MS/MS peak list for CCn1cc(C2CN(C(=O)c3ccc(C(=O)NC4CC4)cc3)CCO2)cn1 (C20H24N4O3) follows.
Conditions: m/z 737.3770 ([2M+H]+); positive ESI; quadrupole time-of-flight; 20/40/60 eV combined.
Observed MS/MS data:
over 30%: m/z 369.1923 [C20H25N4O3+],312.1355 [C17H18N3O3+]
5 to 30%: m/z 188.0718 [C11H10NO2+]
up to 5%: m/z 232.0966 [C13H14NO3+],105.0348 [C7H5O+]
CCS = 273.0
